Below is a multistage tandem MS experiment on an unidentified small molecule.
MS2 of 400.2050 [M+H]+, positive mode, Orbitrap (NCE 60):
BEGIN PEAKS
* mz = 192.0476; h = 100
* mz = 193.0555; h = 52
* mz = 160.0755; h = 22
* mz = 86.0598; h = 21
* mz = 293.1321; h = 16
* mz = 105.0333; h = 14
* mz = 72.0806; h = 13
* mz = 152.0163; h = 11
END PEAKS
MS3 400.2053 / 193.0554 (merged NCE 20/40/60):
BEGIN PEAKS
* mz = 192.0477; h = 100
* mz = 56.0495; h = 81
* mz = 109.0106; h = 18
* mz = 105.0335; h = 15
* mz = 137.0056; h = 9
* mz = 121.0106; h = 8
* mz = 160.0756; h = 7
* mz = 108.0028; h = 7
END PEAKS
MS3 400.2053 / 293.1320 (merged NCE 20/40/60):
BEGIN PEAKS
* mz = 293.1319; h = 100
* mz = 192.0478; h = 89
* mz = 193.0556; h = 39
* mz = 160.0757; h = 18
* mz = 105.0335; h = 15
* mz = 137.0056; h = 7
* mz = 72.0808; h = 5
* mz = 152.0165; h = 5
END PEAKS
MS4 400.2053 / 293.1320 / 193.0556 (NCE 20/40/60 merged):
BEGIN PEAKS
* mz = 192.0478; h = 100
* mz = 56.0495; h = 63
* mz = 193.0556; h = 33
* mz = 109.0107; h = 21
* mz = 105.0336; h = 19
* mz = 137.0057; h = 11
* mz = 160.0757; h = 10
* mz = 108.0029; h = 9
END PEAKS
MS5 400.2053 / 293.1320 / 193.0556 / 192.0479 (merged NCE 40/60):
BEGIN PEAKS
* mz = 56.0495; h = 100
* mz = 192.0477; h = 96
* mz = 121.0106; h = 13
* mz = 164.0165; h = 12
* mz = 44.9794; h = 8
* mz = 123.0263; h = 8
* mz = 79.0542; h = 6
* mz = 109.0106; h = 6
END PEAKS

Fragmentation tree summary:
C22H30N3O2S+, minus C12H19N2O gives C10H11NOS+
C22H30N3O2S+, minus C7H9N gives C15H21N2O2S+, minus C5H10NO gives C10H11NOS+, minus H gives C10H10NOS+
formula	C22H29N3O2S
smiles	CC(C)NC(=O)CSc1ccccc1C(=O)N(C)CCN(C)c1ccccc1
